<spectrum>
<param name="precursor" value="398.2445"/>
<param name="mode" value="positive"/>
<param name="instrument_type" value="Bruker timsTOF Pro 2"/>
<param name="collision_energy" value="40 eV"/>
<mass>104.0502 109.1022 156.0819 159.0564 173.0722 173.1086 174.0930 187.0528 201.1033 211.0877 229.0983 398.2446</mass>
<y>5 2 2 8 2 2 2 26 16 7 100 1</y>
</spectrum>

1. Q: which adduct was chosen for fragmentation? [M+H]+
2. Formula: C23H31N3O3
3. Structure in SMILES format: c1ccc(-n2cc(OCCC)c(C(=O)NC3CCC4(CCOCC4)CC3)n2)cc1
